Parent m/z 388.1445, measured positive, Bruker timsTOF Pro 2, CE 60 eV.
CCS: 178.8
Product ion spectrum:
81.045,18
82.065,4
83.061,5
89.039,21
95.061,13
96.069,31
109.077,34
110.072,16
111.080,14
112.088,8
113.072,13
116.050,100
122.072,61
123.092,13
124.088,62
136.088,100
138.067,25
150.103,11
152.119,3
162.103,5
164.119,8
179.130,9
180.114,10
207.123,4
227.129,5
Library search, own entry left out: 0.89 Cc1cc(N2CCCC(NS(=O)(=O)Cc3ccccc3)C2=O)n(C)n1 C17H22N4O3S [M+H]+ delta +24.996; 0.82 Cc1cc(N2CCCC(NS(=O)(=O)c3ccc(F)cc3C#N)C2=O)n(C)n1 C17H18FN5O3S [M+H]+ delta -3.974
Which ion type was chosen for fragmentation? [M+H]+
Monoisotopic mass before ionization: 387.1365
What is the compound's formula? C18H21N5O3S
What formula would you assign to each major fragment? 138.067 C6H8N3O+; 136.088 C7H10N3+; 124.088 C6H10N3+; 122.072 C6H8N3+; 116.050 C8H6N+; 109.077 C6H9N2+; 96.069 C5H8N2+; 89.039 C7H5+
SMILES: n1(C)nc(C)cc1N1CCCC(NS(=O)(=O)Cc2cccc(C#N)c2)C1=O
